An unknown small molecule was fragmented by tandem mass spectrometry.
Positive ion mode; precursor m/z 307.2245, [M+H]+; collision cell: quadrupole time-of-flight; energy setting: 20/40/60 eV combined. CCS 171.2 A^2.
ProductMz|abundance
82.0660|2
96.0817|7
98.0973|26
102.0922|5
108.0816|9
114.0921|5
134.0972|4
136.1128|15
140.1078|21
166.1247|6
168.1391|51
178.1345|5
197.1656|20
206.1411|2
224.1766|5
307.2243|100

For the [M+H]+ case the neutral comes to 307.2245 - 1.0073 = 306.2172 Da.
Got 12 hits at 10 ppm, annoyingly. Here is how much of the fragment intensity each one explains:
C15H26N6O +1.4 ppm, 100%
C12H27FN6O2 -2.4 ppm, 78%
C13H31N4O2P -4.0 ppm, 76%
C12H30N6OS -9.7 ppm, 74%
Looks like C15H26N6O is the answer: fragments fit, +1.4 ppm, RDBE 6.
Fragment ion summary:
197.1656 C11H21N2O+, loss of C4H6N4
168.1391 C10H18NO+, loss of C5H9N5
140.1078 C8H14NO+, loss of C7H13N5
136.1128 C9H14N+, loss of C6H13N5O
108.0816 C7H10N+, loss of C8H17N5O
98.0973 C6H12N+, loss of C9H15N5O
96.0817 C6H10N+, loss of C9H17N5O
Pieces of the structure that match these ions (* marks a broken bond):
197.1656 *CNC1CCCC1N1CCC(OC)C1
168.1391 *C1CCCC1N1CCC(OC)C1
140.1078 *CCC(*)N1CCC(OC)C1
136.1128 *C1CCN(C2CCCC2*)C1
Verdict: COC1CCN(C2CCCC2NCc2nnnn2C2CC2)C1 (formula C15H26N6O).
